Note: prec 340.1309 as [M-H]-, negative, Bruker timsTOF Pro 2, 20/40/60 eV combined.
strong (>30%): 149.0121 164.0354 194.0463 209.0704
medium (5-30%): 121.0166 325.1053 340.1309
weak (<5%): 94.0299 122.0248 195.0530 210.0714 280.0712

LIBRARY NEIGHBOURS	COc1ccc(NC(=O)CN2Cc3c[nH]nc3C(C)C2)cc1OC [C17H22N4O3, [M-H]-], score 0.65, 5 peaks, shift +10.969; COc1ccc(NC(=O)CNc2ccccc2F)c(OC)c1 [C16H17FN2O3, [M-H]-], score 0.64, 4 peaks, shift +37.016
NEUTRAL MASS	341.1376
FORMULA	C18H19N3O4
FRAGMENTS	209.0704 C13H9N2O-; 194.0463 C9H8NO4-; 164.0354 C8H6NO3-
SMILES	COCC(=O)Nc1ccc(OC)c(OCc2cn3ccccc3n2)c1
